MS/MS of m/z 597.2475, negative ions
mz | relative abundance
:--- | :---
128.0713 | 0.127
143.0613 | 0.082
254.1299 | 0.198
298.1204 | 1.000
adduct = [2M-H]-
neutral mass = 299.1270
formula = C16H17N3O3
precursor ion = C32H33N6O6-
fragments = 298.1204 C16H16N3O3-, 254.1299 C15H16N3O-, 143.0613 C9H7N2-, 128.0713 C6H10NO2-
smiles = O=C(O)C1CCCN(C(=O)c2c[nH]nc2-c2ccccc2)C1
name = 1-(3-phenyl-1H-pyrazole-4-carbonyl)piperidine-3-carboxylic acid
instrument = Bruker timsTOF Pro 2
collision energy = 20/40/60 eV combined
ccs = 234.1
